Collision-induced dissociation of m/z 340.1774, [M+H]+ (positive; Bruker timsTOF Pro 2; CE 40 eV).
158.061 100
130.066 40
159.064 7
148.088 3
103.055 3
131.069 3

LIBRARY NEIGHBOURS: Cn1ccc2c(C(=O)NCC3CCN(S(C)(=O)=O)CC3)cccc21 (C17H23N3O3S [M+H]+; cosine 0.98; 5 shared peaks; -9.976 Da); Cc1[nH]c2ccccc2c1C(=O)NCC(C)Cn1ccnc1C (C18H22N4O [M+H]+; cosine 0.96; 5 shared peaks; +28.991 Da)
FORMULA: C18H21N5O2
SMILES: Cn1ccc2c(C(=O)NCC3CC(c4nnc[nH]4)CC3O)cccc21
NAME: N-{[(1S,2S,4R)-2-hydroxy-4-(4H-1,2,4-triazol-3-yl)cyclopentyl]methyl}-1-methyl-1H-indole-4-carboxamide
